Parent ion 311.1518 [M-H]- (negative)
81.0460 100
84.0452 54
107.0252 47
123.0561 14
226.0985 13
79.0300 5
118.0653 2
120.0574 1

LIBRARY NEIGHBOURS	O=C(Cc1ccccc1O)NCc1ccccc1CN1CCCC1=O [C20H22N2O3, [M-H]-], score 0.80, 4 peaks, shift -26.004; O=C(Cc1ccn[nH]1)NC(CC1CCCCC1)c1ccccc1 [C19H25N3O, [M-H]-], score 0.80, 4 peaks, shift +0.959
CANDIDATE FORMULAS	C10H20N10S (-0.8 ppm), C17H20N4O2 (+1.4 ppm), C11H26Cl2N6 (-1.7 ppm), C11H22F2N4O4 (-5.9 ppm), C9H25ClN8S (-6.6 ppm); 30 CHNOPSFCl formulas within 10 ppm
FORMULA	C17H20N4O2
FRAGMENTS	226.0985 C13H12N3O-, 123.0561 C6H7N2O-, 107.0252 C5H3N2O-, 84.0452 C4H6NO-, 81.0460 C4H5N2-, 79.0300 C4H3N2-
SMILES	[nH]1nccc1CC(=O)NC(CN1CCCC1=O)c1ccccc1
INSTRUMENT	Bruker timsTOF Pro 2
COLLISION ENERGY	40 eV
CCS	174.5
